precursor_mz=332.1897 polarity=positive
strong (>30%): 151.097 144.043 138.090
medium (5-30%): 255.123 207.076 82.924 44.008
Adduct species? [M+H]+. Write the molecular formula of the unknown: C16H29NO4S. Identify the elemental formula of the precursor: C16H30NO4S+. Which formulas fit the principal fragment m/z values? 138.090 C8H12NO+. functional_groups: amide, sulfone. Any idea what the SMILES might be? CC1CCCCC1OCCNC(=O)C1(S(C)(=O)=O)CCCC1. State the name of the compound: 1-methanesulfonyl-N-{2-[(2-methylcyclohexyl)oxy]ethyl}cyclopentane-1-carboxamide. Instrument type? Bruker timsTOF Pro 2. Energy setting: 40 eV. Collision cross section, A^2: 189.6.
